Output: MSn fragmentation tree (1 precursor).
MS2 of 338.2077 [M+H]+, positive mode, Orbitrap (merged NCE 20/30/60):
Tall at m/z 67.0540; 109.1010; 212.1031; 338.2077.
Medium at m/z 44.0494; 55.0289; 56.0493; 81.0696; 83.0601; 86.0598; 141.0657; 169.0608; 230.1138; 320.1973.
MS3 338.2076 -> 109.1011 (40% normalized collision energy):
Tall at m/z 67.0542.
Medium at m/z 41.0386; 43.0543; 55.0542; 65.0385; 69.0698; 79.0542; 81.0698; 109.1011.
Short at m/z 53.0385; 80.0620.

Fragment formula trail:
C17H28N3O4+ -(C9H15N3O4)-> C8H13+
{"formula": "C17H27N3O4", "smiles": "CCc1noc(COCC(=O)N2CCOC3(CCCCCC3)C2)n1"}
